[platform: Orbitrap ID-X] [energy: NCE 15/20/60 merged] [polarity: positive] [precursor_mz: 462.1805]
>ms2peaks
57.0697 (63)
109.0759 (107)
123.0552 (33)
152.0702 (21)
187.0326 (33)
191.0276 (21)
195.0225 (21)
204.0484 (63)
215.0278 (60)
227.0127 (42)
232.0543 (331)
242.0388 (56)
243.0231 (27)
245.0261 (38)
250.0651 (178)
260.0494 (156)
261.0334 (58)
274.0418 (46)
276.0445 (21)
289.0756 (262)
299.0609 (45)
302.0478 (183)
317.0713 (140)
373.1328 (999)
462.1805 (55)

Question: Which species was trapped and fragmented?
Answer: [M+H]+
Question: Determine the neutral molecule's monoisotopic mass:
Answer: 461.1733
Question: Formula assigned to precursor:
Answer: C21H28N5O5S+
Question: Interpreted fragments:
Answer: 373.1328 C18H21N4O3S+; 289.0756 C13H13N4O2S+; 232.0543 C11H10N3OS+
Question: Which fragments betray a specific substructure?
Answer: 57.0697 = butyl cation
Question: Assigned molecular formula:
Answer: C21H27N5O5S
Question: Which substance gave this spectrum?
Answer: AR-C155858
Question: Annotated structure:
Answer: c1(C)[nH]nc(C)c1Cc1sc2c(c1C(=O)N1CC(O)CO1)c(=O)n(C)c(=O)n2CC(C)C
